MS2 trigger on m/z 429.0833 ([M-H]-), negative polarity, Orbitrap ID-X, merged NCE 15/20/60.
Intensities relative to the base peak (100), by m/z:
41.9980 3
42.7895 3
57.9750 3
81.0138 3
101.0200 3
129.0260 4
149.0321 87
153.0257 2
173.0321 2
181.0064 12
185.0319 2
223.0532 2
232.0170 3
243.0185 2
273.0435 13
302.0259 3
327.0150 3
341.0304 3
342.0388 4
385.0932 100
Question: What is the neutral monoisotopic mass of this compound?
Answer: 430.0923
Question: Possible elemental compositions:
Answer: C16H20F5N2O2PS (+0.6 ppm), C20H16F2N4O3S (-1.3 ppm), C15H20ClN6O5P (-3.6 ppm), C17H17F3N4O4S (-3.9 ppm), C9H19ClF4N8O3S (-4.6 ppm); 161 CHNOPSFCl formulas within 5 ppm
Question: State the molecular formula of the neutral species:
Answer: C17H17F3N4O4S
Question: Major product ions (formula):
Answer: 385.0932 C16H16F3N4O2S-
Question: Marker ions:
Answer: 41.9980 = cyanate
Question: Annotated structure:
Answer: Cc1[nH]nc(C(F)(F)F)c1Cc1sc2c(c1C(=O)O)c(=O)n(C)c(=O)n2C(C)C
